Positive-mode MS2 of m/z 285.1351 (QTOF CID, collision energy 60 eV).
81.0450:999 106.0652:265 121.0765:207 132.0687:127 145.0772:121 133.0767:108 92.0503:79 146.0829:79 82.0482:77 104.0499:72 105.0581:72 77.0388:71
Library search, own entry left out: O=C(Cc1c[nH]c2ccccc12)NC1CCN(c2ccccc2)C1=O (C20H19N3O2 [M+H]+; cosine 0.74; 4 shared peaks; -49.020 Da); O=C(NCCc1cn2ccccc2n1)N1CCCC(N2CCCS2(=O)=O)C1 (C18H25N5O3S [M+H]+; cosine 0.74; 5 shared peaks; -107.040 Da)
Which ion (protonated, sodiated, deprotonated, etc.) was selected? [M+H]+
Monoisotopic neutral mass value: 284.1273
Give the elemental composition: C15H16N4O2
Give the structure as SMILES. O=C(Cn1cccn1)Nc1cccc(N2CCCC2=O)c1
